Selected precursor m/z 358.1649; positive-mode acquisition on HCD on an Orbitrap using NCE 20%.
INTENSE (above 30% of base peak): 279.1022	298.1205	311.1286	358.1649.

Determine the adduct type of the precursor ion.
[M+H]+
Candidate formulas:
C20H23NO5 (0.0 ppm), C13H29ClN3O4P (-2.2 ppm), C21H27NS2 (-2.4 ppm); 27 CHNOPSFCl formulas within 5 ppm
Provide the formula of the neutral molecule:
C20H23NO5
Top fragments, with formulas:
311.1286 C19H19O4+; 298.1205 C18H18O4+; 279.1022 C18H15O3+
Assigned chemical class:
Alkaloids and derivatives > Aporphines
Functional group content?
phenol, methoxy, benzene ring
Which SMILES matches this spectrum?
COc1cc2c(cc1O)CC1c3c(cc(OC)c(OC)c3-2)CC[N+]1(C)[O-]
Exam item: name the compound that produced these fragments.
Rogersine beta-N-oxide
